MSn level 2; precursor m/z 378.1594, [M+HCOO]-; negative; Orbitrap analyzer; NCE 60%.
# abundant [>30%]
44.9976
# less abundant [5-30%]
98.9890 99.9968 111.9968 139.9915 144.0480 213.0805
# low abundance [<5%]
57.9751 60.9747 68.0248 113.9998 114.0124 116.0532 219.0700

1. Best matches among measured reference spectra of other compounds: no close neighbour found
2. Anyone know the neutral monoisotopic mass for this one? 333.1623
3. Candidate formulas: C10H26Cl2FN7 (+0.4 ppm), C16H20FN5O2 (+3.3 ppm), C16H23N5OS (-3.4 ppm), C16H29ClNO2P (-3.7 ppm); 17 CHNOPSFCl formulas within 5 ppm
4. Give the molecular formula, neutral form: C16H23N5OS
5. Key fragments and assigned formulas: 219.0700 C10H11N4S-, 213.0805 C8H13N4OS-, 144.0480 C6H10NOS-, 139.9915 C4H2N3OS-, 113.9998 C2H2N4S-, 111.9968 C3H2N3S-, 99.9968 C2H2N3S-, 98.9890 C2HN3S-
6. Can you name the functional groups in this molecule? amide, thioether, benzene ring
7. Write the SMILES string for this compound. Cc1ccc(CNn2cnnc2SCC(=O)NC(C)(C)C)cc1
